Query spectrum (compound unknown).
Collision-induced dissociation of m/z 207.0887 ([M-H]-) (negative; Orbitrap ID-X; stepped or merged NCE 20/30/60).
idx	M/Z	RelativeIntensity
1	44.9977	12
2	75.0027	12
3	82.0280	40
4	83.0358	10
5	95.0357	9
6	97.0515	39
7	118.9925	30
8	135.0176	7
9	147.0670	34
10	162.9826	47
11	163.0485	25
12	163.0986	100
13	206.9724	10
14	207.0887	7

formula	C9H12N4O2
smiles	CC1=C(C(=O)O)C(C)n2ncnc2N1C
name	4,5,7-trimethyl-4H,7H-[1,2,4]triazolo[1,5-a]pyrimidine-6-carboxylic acid
